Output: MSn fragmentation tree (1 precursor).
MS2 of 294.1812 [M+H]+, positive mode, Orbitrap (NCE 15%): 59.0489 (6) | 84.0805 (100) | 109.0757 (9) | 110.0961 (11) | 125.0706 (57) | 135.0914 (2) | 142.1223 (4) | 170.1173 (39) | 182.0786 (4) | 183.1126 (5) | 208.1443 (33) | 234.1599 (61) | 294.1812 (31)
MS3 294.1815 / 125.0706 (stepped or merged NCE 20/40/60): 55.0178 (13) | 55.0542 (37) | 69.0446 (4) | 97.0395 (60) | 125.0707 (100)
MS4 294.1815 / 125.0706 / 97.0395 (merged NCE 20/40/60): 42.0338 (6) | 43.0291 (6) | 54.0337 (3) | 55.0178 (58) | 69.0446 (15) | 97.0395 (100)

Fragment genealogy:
C15H24N3O3+, minus C9H15NO2 gives C6H9N2O+, minus C2H4 gives C4H5N2O+
1. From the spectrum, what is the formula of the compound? C15H23N3O3
2. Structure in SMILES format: COC(C)C(=O)N1CCCCC1c1nnc(C2CCC2)o1
